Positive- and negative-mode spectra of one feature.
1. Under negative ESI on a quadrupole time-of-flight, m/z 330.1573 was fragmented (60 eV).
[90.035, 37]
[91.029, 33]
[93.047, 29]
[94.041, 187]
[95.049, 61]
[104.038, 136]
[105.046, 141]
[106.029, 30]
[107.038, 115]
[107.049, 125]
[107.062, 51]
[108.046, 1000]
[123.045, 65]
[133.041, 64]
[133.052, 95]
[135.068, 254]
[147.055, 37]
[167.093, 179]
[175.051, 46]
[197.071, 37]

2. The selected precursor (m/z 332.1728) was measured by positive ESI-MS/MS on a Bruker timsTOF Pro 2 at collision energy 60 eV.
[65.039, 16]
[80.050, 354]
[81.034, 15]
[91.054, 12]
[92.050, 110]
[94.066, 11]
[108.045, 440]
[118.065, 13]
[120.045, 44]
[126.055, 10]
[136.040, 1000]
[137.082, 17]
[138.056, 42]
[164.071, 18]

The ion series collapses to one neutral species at 331.1646 from 330.1573 as [M-H]-, 331.1655 from 332.1728 as [M+H]+.
formula: C16H21N5O3
fragments: from the [M-H]- precursor, 167.093 C7H11N4O-; 135.068 C6H7N4-; 108.046 C6H6NO-; 105.046 C6H5N2-; 94.041 C4H4N3-
smiles: CCOc1nc(C)ccc1C(=O)N1CC(OC)C(c2c[nH]nn2)C1
name: 2-ethoxy-3-[(3S,4S)-3-methoxy-4-(1H-1,2,3-triazol-4-yl)pyrrolidine-1-carbonyl]-6-methylpyridine
